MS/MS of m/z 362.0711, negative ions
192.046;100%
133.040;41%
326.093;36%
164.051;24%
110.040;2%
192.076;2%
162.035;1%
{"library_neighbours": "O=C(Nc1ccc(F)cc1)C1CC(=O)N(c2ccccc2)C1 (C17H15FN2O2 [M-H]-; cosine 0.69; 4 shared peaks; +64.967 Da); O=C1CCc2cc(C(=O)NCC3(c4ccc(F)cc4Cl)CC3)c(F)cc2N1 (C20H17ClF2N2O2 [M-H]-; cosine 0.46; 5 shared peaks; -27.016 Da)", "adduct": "[M+Cl]-", "formula": "C17H14FN3O3", "fragments": "326.093 C17H13FN3O3-", "smiles": "O=C(CCC(=O)Nc1noc2ccccc12)Nc1ccc(F)cc1", "instrument": "Orbitrap ID-X", "collision_energy": "merged NCE 15/20/60"}
